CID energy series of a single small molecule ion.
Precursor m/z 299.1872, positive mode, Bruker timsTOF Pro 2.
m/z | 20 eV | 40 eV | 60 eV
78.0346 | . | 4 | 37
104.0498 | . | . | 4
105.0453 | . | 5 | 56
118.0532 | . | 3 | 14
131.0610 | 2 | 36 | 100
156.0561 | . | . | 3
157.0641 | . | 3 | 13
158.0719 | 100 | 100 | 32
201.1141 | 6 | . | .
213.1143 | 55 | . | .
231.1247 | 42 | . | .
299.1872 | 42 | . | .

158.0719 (C9H8N3+) rules the low-energy spectrum, and 131.0610 (C8H7N2+) rules the high-energy one.
- What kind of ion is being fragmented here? [M+H]+
- MS2 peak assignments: 231.1247 C12H15N4O+, 213.1143 C12H13N4+, 158.0719 C9H8N3+, 131.0610 C8H7N2+, 118.0532 C7H6N2+, 105.0453 C6H5N2+, 78.0346 C5H4N+
- Write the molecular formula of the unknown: C17H22N4O
- Tentative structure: c1ccc(-n2nccc2CNC2CCOC(C3CC3)C2)nc1
